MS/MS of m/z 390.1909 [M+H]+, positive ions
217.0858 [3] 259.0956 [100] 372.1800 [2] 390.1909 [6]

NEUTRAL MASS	389.1838
FORMULA	C21H27NO6
CLASS	Amino acids, peptides, and analogues
SMILES	COc1ccc2c(C)c(CCC(=O)NC(CC(C)C)C(=O)O)c(=O)oc2c1C
NAME	EiM07-28543
INSTRUMENT	Orbitrap ID-X
COLLISION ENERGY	NCE 15
